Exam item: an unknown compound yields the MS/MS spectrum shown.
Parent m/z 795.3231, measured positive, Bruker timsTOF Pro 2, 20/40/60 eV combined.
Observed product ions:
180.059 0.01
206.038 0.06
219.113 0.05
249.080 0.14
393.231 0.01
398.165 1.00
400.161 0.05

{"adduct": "[2M+H]+", "neutral_mass": "397.1572", "precursor_ion": "C40H47N10O4S2+", "fragments": "398.165 C20H24N5O2S+; 219.113 C12H15N2O2+; 206.038 C9H8N3OS+", "formula": "C20H23N5O2S", "rdbe": "12", "groups": "amide, methoxy, secondary amine, benzene ring, piperazine, pyrazole, thiazole", "smiles": "COc1ccccc1C1CNCCN1C(=O)c1sc(-c2cnn(C)c2)nc1C"}
